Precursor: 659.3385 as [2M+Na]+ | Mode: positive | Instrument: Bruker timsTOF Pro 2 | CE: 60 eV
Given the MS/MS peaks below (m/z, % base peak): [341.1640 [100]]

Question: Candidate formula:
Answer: C18H23FN2O2
